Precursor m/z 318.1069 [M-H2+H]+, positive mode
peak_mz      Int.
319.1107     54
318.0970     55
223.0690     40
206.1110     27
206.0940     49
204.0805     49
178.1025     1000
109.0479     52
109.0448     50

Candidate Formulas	C16H18FN3OS (-0.6 ppm), C8H20ClF2N7S (-1.5 ppm), C9H22ClN3O7 (+2.0 ppm), C10H23ClFN3O3S (+6.3 ppm), C18H16F3NO (-9.8 ppm); 49 CHNOPSFCl formulas within 10 ppm
Formula	C16H18FN3OS
Groups	amide, tertiary amine, benzene ring, pyrrolidine, thiazole, aryl fluoride
Smiles	Cc1cnc(NC(=O)C2CCCN2Cc2ccc(F)cc2)s1
Name	1-[(4-fluorophenyl)methyl]-N-(5-methyl-1,3-thiazol-2-yl)pyrrolidine-2-carboxamide
Instrument	Bruker timsTOF Pro 2
Collision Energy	20 eV
Ccs	174.6
